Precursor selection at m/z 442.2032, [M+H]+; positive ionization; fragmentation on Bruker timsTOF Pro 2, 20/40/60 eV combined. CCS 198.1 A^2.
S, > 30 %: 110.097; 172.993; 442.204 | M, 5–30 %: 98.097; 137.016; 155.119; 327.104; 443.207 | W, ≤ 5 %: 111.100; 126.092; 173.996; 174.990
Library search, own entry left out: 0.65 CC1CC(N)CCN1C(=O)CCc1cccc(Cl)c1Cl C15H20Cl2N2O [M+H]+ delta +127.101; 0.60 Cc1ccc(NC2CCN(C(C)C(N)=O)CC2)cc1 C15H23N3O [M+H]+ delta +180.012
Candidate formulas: C18H34ClFN3O4P (-0.1 ppm), C25H28FNO5 (+1.8 ppm), C22H33Cl2N3O2 (+2.1 ppm), C12H31Cl2F2N9O2 (+3.0 ppm), C15H31F4N3O5S (+8.8 ppm); 138 CHNOPSFCl formulas within 10 ppm
State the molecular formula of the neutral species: C22H33Cl2N3O2
Molecular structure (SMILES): c1(C(C)NC(=O)C(C)N2CCC(OCCN3CCCC3)CC2)ccc(Cl)cc1Cl
